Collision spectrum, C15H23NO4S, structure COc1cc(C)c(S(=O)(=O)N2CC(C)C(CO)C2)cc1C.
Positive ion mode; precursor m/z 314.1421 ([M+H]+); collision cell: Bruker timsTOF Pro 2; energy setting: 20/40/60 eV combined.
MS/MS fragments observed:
# LARGE [> 30 %]
135.081 [C9H11O+]; 199.043 [C9H11O3S+]; 314.143 [C15H24NO4S+]; 91.055 [C7H7+]
# MEDIUM [5–30 %]
105.071 [C8H9+]; 77.039 [C6H5+]; 103.055 [C8H7+]; 151.076; 79.055 [C6H7+]; 114.092 [C6H12NO+]; 98.097 [C6H12N+]; 120.058 [C8H8O+]
Ion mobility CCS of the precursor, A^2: 170.2
